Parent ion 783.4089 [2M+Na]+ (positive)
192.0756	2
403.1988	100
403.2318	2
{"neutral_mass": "380.2100", "formula": "C23H28N2O3", "precursor_ion": "C46H56N4NaO6+", "instrument": "Bruker timsTOF Pro 2", "collision_energy": "60 eV", "ccs": "276.9"}
